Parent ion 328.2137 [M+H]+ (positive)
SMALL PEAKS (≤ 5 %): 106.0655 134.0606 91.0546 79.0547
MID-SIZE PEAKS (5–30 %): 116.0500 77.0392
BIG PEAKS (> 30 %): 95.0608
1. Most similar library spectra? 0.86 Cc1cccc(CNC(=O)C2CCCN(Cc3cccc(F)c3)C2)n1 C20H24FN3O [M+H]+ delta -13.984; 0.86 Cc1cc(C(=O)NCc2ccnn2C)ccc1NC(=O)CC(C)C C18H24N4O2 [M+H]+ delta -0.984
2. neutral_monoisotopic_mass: 327.2059
3. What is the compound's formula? C18H25N5O
4. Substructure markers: 77.0392 = phenyl
5. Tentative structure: CNc1ccccc1C(=O)N1CCCN(Cc2cnn(C)c2)CC1
6. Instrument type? Bruker timsTOF Pro 2
7. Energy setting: 60 eV
8. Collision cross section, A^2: 176.7
